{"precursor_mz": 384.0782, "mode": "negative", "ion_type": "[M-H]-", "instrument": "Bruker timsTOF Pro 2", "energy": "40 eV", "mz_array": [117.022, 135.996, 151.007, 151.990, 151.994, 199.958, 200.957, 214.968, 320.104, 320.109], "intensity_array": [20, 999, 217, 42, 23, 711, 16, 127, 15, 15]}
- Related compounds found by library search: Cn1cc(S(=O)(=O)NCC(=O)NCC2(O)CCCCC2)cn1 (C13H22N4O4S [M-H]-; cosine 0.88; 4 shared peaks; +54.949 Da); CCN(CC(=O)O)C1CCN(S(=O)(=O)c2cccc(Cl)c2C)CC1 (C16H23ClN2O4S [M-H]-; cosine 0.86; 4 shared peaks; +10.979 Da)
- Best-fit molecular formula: C16H20ClN3O4S
- Main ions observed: 214.968 C7H4ClN2O2S-, 199.958 C7H3ClNO2S-, 135.996 C7H3ClN-
- Structure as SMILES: CCN(CC(=O)O)C1CCN(S(=O)(=O)c2cc(Cl)ccc2C#N)CC1
